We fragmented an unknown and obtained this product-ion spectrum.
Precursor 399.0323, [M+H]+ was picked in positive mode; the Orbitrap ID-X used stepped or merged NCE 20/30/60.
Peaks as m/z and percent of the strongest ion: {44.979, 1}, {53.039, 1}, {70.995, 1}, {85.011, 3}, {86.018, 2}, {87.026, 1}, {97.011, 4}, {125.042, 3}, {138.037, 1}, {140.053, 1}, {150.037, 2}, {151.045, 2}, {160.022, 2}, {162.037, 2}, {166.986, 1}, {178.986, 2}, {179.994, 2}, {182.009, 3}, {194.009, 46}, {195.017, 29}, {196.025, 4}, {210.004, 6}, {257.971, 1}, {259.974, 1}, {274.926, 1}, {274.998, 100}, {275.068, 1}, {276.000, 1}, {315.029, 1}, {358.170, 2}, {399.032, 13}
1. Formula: C16H18N2O2S4
2. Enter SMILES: CCc1csc(-c2ccc(S(=O)(=O)NC(CC)c3cccs3)s2)n1
3. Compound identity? 5-(4-ETHYL-1,3-THIAZOL-2-YL)-N-[1-(THIOPHEN-2-YL)PROPYL]THIOPHENE-2-SULFONAMIDE
